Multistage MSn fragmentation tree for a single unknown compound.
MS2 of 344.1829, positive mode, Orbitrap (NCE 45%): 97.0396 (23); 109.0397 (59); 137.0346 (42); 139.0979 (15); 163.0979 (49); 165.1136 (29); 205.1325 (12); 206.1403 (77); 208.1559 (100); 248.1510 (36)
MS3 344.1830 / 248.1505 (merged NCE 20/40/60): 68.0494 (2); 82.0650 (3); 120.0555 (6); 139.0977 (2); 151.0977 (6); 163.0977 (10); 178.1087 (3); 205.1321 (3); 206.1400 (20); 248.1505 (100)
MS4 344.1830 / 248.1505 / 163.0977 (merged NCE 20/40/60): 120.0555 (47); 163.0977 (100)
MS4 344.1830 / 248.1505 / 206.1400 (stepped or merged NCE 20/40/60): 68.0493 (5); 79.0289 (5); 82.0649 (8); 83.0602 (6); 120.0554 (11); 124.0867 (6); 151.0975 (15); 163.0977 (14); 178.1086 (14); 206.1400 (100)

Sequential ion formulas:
C16H22N7O2+, minus C4H4N2O gives C12H18N5O+, minus C4H7NO gives C8H11N4+
C16H22N7O2+, minus C4H4N2O gives C12H18N5O+, minus C2H2O gives C10H16N5+
Name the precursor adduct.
[M+H]+
Elemental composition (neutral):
C16H21N7O2
Resolved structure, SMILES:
CN(C)c1ccc(N2CCN(C(=O)COc3ncccn3)CC2)nn1
